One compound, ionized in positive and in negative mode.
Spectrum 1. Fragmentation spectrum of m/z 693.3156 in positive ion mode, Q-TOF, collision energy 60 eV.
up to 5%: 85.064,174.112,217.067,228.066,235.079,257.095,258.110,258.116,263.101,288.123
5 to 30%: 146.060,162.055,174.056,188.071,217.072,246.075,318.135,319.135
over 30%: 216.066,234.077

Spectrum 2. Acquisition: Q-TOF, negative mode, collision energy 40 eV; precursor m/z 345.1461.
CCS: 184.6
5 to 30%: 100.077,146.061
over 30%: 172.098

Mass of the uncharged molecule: 346.1542 from 693.3156 as [2M+H]+; 346.1534 from 345.1461 as [M-H]-.
What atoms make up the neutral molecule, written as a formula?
C18H22N2O5
For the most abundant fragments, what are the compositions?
from the [M-H]- precursor, 172.098 C8H14NO3-, 146.061 C9H8NO-, 100.077 C5H10NO-
Inferred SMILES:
O=C(O)CCN(C(=O)C1CNC(=O)c2ccccc21)C1CCOCC1
